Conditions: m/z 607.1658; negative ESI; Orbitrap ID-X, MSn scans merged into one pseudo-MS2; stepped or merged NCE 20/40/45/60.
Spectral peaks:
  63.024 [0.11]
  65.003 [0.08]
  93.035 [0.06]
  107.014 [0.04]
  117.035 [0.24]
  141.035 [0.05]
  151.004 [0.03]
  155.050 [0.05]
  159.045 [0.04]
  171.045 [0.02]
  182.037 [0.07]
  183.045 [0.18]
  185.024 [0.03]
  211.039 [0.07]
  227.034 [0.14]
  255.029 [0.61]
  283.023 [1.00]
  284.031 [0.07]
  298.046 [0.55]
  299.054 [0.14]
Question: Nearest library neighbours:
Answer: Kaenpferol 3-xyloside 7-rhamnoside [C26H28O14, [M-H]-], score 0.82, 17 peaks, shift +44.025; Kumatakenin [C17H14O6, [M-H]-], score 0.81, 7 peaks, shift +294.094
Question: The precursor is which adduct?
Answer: [M-H]-
Question: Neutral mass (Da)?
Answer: 608.1741
Question: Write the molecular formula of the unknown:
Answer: C28H32O15
Question: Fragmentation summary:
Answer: 299.054 C16H11O6-, 298.046 C16H10O6-, 283.023 C15H7O6-
Question: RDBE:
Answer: 13
Question: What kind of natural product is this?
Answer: Shikimates and Phenylpropanoids > Flavonoids > Flavonols
Question: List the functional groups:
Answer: phenol; alcohol; methoxy; glycoside; benzene ring
Question: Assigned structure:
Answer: COc1ccc(-c2oc3cc(OC4OC(C)C(O)C(O)C4O)cc(O)c3c(=O)c2OC2OC(CO)C(O)C(O)C2O)cc1
Question: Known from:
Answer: Asplenium bulbiferum
